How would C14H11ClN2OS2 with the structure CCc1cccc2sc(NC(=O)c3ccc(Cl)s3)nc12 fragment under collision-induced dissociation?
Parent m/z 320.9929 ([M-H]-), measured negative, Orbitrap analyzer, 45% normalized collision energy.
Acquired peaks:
# ABUNDANT [> 30 %]
116.9564
# LESS ABUNDANT [5–30 %]
80.9798 [C4HS-]; 177.0483; 320.9918 [C14H10ClN2OS2-]
